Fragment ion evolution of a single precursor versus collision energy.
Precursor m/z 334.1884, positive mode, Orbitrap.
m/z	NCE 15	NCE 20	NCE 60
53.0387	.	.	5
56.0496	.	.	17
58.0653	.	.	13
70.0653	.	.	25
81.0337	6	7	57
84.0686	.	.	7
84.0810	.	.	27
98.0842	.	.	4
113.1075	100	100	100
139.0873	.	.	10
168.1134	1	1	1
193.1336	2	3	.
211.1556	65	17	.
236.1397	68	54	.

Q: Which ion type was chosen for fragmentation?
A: [M+H]+
Q: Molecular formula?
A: C16H23N5O3
Q: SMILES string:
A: CCc1noc(C(C)N2CCN(C(=O)NCc3ccco3)CC2)n1
